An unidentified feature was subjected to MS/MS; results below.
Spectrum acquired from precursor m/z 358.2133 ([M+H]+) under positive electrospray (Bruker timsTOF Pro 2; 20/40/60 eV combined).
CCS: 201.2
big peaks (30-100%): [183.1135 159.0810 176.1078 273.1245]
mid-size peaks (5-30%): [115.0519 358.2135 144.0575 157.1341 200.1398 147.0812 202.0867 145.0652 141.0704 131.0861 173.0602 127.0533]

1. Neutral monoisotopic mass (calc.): 357.2052
2. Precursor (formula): C20H28N3O3+
3. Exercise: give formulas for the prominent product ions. 183.1135 C9H15N2O2+; 176.1078 C11H14NO+; 159.0810 C11H11O+
4. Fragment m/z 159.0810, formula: C11H11O+
5. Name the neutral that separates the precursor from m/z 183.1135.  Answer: C11H13NO
6. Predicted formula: C20H27N3O3
7. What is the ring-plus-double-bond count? 9
8. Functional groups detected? amide; phenol; urea; benzene ring
9. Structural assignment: O=C(CCNC(=O)N1CC=C(c2ccc(O)cc2)CC1)NC1CCCC1
